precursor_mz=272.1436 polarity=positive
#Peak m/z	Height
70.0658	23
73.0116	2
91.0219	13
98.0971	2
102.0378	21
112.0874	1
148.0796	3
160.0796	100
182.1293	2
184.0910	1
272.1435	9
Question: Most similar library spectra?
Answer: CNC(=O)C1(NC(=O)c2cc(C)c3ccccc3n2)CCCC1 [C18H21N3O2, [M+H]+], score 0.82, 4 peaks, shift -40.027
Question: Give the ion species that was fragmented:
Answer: [M+H]+
Question: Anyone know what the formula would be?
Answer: C12H21N3O2S
Question: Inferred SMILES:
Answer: C(CC)c1nc(CN2CC(C)S(=O)C(C)C2)no1
Question: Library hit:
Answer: 2,6-dimethyl-4-[(5-propyl-1,2,4-oxadiazol-3-yl)methyl]-1lambda4-thiomorpholin-1-one
Question: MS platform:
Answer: Bruker timsTOF Pro 2
Question: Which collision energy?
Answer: 20 eV
Question: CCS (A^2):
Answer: 161.0
